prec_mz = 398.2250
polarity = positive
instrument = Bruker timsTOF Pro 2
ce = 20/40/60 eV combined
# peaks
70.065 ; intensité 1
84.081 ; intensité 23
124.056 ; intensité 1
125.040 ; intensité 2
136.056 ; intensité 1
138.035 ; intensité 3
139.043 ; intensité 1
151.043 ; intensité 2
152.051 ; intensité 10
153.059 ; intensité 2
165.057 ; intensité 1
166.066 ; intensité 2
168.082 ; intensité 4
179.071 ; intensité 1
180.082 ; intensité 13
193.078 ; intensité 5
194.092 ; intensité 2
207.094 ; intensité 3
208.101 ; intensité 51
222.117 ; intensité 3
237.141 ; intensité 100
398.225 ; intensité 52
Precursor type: [M+H]+
Candidate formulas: C17H34Cl2FN5 (+0.5 ppm), C15H30ClF2N7O (+2.2 ppm), C23H31N3OS (-2.7 ppm), C23H28FN3O2 (+2.9 ppm), C12H28FN9O5 (-5.1 ppm); 54 CHNOPSFCl formulas within 10 ppm
What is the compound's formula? C23H28FN3O2
Proposed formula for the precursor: C23H29FN3O2+
Product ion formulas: 237.141 C13H18FN2O+, 222.117 C12H15FN2O+, 208.101 C11H13FN2O+, 193.078 C10H10FN2O+, 180.082 C10H11FNO+, 168.082 C9H11FNO+, 152.051 C8H7FNO+, 84.081 C5H10N+
Calculate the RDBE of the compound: 11
Best-matching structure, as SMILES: N1(c2ccc(F)cc2OC)CCN(C(C)C(=O)N2CCc3ccccc3C2)CC1
Any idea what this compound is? 2-[4-(4-fluoro-2-methoxyphenyl)piperazin-1-yl]-1-(1,2,3,4-tetrahydroisoquinolin-2-yl)propan-1-one
